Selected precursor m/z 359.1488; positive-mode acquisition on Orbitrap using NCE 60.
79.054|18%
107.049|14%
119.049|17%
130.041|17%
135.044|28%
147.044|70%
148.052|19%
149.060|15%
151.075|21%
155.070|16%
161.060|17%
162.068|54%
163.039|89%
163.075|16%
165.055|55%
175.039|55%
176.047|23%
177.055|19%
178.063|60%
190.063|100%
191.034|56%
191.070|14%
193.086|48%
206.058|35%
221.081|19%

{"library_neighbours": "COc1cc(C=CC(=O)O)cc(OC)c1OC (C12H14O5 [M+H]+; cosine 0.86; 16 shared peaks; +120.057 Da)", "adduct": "[M+H]+", "neutral_mass": "358.1416", "formula": "C20H22O6", "smiles": "COc1ccc(C(=O)C=Cc2cc(OC)c(OC)c(OC)c2)cc1OC", "name": "MD2-IN-1"}
